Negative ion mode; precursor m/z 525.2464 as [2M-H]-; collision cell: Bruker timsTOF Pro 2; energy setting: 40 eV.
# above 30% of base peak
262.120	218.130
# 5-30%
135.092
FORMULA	C13H17N3O3
RDBE	7
SMILES	n1cc(C2C(C(=O)O)CCC(=O)N2C2CC2)n(C)c1
